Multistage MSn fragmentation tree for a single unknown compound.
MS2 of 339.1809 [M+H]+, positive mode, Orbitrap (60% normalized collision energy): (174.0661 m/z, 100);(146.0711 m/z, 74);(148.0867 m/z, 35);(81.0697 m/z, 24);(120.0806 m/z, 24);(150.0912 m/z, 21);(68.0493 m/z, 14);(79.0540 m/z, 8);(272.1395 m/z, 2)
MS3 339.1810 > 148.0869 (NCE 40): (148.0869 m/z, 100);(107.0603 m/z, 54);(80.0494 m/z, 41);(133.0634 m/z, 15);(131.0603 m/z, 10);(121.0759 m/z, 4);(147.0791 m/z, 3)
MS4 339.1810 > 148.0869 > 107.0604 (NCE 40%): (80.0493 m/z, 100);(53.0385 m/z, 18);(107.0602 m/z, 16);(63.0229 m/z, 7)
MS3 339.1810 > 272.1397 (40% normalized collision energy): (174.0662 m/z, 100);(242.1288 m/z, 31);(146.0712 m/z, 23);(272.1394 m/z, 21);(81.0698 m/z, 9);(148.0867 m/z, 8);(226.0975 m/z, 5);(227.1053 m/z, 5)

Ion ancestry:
C19H23N4O2+ -(C11H13NO2)-> C8H10N3+ -(C2H3N)-> C6H7N2+
C19H23N4O2+ -(C4H5N)-> C15H18N3O2+
Formula:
C19H22N4O2
Any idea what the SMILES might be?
c1(C)nc2ccc(NC(=O)CC3(n4cccc4)CCOCC3)cc2[nH]1
Substance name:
N-(2-methyl-1H-benzimidazol-6-yl)-2-[4-(1H-pyrrol-1-yl)tetrahydro-2H-pyran-4-yl]acetamide
